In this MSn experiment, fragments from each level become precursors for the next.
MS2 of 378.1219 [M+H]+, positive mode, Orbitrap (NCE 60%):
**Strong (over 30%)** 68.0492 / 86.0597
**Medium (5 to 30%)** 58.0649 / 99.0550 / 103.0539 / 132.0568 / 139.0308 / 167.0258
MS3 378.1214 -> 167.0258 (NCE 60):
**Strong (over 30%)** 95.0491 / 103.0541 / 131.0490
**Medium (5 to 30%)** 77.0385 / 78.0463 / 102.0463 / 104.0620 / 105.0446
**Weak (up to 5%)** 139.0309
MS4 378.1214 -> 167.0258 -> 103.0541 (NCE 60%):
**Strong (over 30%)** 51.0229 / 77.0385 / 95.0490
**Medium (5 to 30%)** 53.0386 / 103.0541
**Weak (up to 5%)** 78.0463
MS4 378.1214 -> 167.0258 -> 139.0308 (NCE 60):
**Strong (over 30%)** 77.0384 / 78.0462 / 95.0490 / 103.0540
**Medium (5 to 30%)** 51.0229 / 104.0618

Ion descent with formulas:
C18H21ClN3O4+ -(C9H13N3O3)-> C9H8ClO+ -(CHClO)-> C8H7+
C18H21ClN3O4+ -(C9H13N3O3)-> C9H8ClO+ -(CO)-> C8H8Cl+
FORMULA	C18H20ClN3O4
SMILES	C1(c2nnc(CC)o2)CC(O)CN1C(=O)C1COc2ccc(Cl)cc2C1
